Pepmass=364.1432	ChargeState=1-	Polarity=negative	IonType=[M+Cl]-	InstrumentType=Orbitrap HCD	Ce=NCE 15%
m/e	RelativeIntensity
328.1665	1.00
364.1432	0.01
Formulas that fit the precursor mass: C18H23N3O3 (-0.4 ppm), C9H25FN7O3P (-0.8 ppm), C12H24N7O2P (+2.7 ppm), C15H24FN3O4 (-3.9 ppm), C11H20FN9O2 (+4.3 ppm); 17 CHNOPSFCl formulas within 5 ppm
Based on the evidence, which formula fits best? C18H23N3O3
What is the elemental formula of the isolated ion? C18H23ClN3O3-
Structure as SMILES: COc1cccc(-c2nc(C(=O)N3CCOCC3(C)C)c(C)[nH]2)c1
Compound: 4-[2-(3-methoxyphenyl)-5-methyl-1H-imidazole-4-carbonyl]-3,3-dimethylmorpholine
